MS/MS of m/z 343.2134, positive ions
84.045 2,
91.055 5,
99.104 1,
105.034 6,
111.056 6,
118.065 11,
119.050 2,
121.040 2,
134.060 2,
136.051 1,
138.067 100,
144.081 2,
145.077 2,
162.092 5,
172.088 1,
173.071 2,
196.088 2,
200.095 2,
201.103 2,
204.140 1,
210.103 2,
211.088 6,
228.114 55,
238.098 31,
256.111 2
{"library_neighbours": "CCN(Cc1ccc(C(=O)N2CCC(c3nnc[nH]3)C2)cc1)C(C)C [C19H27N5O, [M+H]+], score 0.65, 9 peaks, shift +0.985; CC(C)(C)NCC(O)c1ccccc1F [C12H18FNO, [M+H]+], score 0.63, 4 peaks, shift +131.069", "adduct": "[M+H]+", "candidate_formulas": "C10H28FN8O2P (+1.3 ppm), C19H26N4O2 (+1.6 ppm), C9H24F2N10O2 (+2.8 ppm), C16H30N4O2S (-8.3 ppm); 33 CHNOPSFCl formulas within 10 ppm", "formula": "C19H26N4O2", "fragments": "238.098 C14H12N3O+; 228.114 C13H14N3O+; 162.092 C10H12NO+; 138.067 C6H8N3O+; 118.065 C8H8N+; 111.056 C5H7N2O+; 105.034 C7H5O+; 91.055 C7H7+", "diagnostic_ions": "105.034 = benzoyl; 91.055 = benzyl/tropylium", "smiles": "CCN(Cc1ccc(C(=O)NCc2nc(C)cc(=O)[nH]2)cc1)C(C)C", "name": "4-{[ethyl(propan-2-yl)amino]methyl}-N-[(4-methyl-6-oxo-1,6-dihydropyrimidin-2-yl)methyl]benzamide", "instrument": "Bruker timsTOF Pro 2", "collision_energy": "40 eV", "ccs": "197.2"}
